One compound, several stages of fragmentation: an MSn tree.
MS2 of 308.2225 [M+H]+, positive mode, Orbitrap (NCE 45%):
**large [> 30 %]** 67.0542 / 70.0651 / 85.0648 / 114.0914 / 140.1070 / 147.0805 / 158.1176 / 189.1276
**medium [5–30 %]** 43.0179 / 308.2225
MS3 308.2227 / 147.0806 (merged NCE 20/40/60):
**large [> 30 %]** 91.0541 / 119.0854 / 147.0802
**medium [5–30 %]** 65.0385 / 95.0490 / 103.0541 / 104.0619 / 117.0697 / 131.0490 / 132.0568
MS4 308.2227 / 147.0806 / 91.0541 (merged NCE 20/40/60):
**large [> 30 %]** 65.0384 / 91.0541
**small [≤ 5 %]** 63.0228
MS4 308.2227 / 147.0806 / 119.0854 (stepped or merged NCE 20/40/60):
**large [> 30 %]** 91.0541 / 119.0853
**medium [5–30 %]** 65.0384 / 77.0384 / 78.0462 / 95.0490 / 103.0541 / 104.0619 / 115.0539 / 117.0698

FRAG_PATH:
C18H30NO3+, minus C8H19NO2 gives C10H11O+, minus C3H4O gives C7H7+
C18H30NO3+, minus C8H19NO2 gives C10H11O+, minus CO gives C9H11+
Elemental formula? C18H29NO3
What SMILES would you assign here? Cc1ccc(C(C)C)c(OCC(O)CNCC2CCCO2)c1
